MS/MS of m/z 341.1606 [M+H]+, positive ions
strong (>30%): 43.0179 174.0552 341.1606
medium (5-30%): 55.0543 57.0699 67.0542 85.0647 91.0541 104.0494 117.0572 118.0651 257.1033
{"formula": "C18H20N4O3", "precursor_ion": "C18H21N4O3+", "diagnostic_ions": "91.0541 = benzyl/tropylium; 57.0699 = butyl cation", "groups": "amide; lactam; benzene ring; pyrazole", "smiles": "O=C1CCc2cc(C(=O)Nc3cnn(CC4CCCO4)c3)ccc2N1", "instrument": "Orbitrap ID-X, MSn scans merged into one pseudo-MS2", "collision_energy": "NCE 20/40/45/60 merged"}
